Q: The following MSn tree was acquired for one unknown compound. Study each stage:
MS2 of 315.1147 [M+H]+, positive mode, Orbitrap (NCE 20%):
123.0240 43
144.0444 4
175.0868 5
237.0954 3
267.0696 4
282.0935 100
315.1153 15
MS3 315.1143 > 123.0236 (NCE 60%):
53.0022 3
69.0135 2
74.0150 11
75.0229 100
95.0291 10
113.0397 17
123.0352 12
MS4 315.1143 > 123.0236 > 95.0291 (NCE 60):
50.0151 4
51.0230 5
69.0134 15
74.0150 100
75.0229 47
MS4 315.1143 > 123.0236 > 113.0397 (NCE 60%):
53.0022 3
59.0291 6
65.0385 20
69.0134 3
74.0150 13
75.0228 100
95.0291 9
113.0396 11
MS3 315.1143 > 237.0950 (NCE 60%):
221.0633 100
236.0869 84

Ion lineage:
C17H16FN2O3+ -(C10H12N2O2)-> C7H4FO+ -(CO)-> C6H4F+
C17H16FN2O3+ -(CH4NO3)-> C16H12FN+
FORMULA	C17H15FN2O3
SMILES	n1(C)cc(C=CC(=O)c2cccc(F)c2)cc1C=CC(=O)NO
